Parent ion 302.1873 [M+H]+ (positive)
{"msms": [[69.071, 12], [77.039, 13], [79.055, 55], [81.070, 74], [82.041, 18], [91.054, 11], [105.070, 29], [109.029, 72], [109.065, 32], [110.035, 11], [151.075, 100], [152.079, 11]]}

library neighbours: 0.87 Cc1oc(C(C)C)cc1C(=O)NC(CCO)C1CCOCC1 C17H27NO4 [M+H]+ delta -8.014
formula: C17H23N3O2
name: N-[1-(1-cyclopropylethyl)-1H-pyrazol-4-yl]-2-methyl-5-(propan-2-yl)furan-3-carboxamide
smiles: c1(C(C)C)cc(C(=O)Nc2cnn(C(C)C3CC3)c2)c(C)o1
instrument: Bruker timsTOF Pro 2
collision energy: 60 eV
ccs: 185.2
